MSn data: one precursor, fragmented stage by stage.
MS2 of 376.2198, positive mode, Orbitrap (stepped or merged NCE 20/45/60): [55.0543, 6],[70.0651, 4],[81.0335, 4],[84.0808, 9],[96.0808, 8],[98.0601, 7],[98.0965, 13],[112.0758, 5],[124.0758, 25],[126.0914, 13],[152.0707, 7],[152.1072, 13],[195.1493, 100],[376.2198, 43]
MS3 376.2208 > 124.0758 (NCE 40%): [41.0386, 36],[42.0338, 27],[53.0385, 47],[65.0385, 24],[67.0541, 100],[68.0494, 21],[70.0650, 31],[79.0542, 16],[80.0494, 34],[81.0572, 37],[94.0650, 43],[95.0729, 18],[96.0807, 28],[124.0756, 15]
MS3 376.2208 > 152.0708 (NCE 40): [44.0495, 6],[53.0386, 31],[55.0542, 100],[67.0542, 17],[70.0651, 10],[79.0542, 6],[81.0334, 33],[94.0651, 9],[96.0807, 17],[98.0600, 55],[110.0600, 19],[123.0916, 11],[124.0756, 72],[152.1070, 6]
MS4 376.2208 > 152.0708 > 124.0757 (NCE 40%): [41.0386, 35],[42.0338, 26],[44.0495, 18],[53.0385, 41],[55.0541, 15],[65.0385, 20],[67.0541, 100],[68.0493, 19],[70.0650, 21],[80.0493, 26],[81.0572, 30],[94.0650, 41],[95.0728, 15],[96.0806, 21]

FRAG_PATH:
C18H29F3N3O2+ -(C11H19F3N2O)-> C7H10NO+
C18H29F3N3O2+ -(C10H19F3N2)-> C8H10NO2+ -(CO)-> C7H10NO+
Question: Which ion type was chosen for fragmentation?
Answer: [M+H]+
Question: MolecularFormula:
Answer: C18H28F3N3O2
Question: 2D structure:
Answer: O=C(NCC1CC1)C1CCCN(CC(=O)N2CCCC(C(F)(F)F)C2)C1
